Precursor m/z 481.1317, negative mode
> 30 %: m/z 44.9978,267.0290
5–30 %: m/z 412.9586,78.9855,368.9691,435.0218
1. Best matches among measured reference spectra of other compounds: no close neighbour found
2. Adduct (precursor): [M+HCOO]-
3. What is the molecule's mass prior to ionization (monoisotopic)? 436.1336
4. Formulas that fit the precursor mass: C20H25ClN4O3S (-0.2 ppm), C17H19F2N8O2P (-0.4 ppm), C18H26F6OS2 (+1.3 ppm), C21H20F4N4S (-2.3 ppm); 129 CHNOPSFCl formulas within 5 ppm
5. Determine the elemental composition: C20H25ClN4O3S
6. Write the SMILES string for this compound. Cc1cnc(-c2cc(N3CCN(C(=O)CCS(C)(=O)=O)CC3)ncc2Cl)c(C)c1
7. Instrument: Orbitrap ID-X
8. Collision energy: merged NCE 15/20/60
